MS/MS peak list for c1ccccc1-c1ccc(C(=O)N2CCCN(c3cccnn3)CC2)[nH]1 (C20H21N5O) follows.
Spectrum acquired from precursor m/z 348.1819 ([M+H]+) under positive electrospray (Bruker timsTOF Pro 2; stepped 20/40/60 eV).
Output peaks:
+++, 30-100%: 170.0607; 179.1298; 348.1822
++, 5-30%: 108.0563; 115.0550; 122.0723; 136.0878; 205.1093
+, 0-5%: 134.0721; 142.0657; 162.1034
